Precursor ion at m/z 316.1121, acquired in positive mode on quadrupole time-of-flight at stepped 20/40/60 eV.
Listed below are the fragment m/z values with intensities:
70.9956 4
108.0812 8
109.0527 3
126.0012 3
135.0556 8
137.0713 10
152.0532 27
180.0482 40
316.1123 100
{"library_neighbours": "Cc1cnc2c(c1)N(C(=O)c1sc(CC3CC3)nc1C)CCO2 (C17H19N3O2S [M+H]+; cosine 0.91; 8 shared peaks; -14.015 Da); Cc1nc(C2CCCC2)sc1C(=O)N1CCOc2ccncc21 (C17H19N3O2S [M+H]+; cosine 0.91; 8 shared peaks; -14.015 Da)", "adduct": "[M+H]+", "candidate_formulas": "C10H23Cl2N5S (-0.9 ppm), C8H19ClFN7OS (+1.2 ppm), C16H17N3O2S (+2.1 ppm), C12H17N3O7 (-5.8 ppm), C18H15F2NO2 (-7.2 ppm); 48 CHNOPSFCl formulas within 10 ppm", "formula": "C16H17N3O2S", "fragments": "180.0482 C9H10NOS+, 152.0532 C8H10NS+, 137.0713 C7H9N2O+, 135.0556 C7H7N2O+, 126.0012 C5H4NOS+, 109.0527 C6H7NO+", "smiles": "Cc1nc(CC2CC2)sc1C(=O)N1CCOc2ccncc21"}
